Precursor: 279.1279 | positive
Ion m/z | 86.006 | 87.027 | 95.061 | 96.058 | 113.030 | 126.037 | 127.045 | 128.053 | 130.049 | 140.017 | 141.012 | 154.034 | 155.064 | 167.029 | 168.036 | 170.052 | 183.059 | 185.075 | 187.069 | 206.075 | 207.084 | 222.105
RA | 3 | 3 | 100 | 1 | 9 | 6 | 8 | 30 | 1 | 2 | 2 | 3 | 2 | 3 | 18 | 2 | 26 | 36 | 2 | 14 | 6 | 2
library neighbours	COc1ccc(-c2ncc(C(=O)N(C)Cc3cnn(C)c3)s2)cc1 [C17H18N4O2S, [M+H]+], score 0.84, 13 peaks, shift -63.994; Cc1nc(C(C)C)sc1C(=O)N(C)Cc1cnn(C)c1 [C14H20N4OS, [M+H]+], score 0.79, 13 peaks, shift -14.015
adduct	[M+H]+
neutral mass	278.1201
formula	C13H18N4OS
fragments	185.075 C8H13N2OS+, 183.059 C8H11N2OS+, 168.036 C7H8N2OS+, 128.053 C6H10NS+, 127.045 C6H9NS+, 126.037 C6H8NS+, 113.030 C5H7NS+, 95.061 C5H7N2+
groups	amide, pyrazole, thiazole
smiles	CC(C)c1ncc(C(=O)N(C)Cc2cnn(C)c2)s1
instrument	Bruker timsTOF Pro 2
collision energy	40 eV
ccs	168.0
